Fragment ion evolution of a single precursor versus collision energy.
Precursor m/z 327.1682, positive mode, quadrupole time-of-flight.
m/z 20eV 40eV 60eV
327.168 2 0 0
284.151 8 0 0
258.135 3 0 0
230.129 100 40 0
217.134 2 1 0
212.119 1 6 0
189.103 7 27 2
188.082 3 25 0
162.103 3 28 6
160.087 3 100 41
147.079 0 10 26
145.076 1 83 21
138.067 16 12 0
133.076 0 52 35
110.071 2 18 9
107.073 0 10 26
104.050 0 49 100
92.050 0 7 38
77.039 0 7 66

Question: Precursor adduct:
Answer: [M+H]+
Question: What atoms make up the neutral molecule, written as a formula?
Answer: C15H18N8O
Question: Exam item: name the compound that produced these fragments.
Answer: N-[4-methyl-3-(5-methyl-1H-1,2,3,4-tetrazol-1-yl)phenyl]-4-(1H-1,2,4-triazol-1-yl)butanamide
Question: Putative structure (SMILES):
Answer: n1(-c2cc(NC(=O)CCCn3cncn3)ccc2C)nnnc1C
